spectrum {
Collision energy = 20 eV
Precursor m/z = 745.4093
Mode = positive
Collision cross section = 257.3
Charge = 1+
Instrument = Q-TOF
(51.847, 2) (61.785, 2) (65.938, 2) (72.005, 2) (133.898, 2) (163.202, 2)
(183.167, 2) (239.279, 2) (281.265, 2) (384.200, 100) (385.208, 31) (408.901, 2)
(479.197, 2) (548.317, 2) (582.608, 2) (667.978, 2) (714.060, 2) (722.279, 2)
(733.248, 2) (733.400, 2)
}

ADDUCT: [2M+Na]+
NEUTRAL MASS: 361.2114
PRECURSOR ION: C36H54N10NaO6+
FRAGMENTS: 384.200 C18H27N5NaO3+
FORMULA: C18H27N5O3
RDBE: 8
GROUPS: carboxylic acid, urea, piperidine, pyrrolidine, pyrimidine
SMILES: Cc1cc(CNC(=O)N2CCCC(C)(C(=O)O)C2)nc(N2CCCC2)n1
